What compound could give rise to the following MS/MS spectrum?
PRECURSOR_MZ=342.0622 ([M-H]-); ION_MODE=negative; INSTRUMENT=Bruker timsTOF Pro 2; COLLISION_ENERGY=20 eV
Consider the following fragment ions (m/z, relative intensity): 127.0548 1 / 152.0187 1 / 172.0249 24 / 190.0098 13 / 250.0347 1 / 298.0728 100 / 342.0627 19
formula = C15H15F2NO4S
name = 5-[(2,2-difluoroethyl)(ethyl)sulfamoyl]naphthalene-1-carboxylic acid
smiles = CCN(CC(F)F)S(=O)(=O)c1cccc2c(C(=O)O)cccc12
